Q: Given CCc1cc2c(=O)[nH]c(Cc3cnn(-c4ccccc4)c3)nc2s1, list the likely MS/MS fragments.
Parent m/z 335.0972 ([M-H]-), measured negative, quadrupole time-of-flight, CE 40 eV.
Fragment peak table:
- BIG PEAKS [above 30% of base peak]: 308.087, 293.064, 242.040, 227.017, 216.031
- MID-SIZE PEAKS [5-30%]: 231.048, 230.040, 215.015, 201.014, 179.029, 155.061, 92.051
CCS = 188.3
